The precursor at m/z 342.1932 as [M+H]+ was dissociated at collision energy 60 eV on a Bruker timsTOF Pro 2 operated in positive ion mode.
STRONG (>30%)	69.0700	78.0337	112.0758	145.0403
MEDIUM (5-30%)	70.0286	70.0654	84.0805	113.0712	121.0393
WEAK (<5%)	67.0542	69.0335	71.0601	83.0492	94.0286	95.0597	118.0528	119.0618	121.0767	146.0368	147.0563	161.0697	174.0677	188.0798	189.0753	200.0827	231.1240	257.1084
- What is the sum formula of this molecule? C18H23N5O2
- Substructures: urea; pyridine; piperidine; piperazine; pyrimidine
- Can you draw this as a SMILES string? O=C(N1CCCCC1)N1CCN(c2cc(=O)n3ccccc3n2)CC1
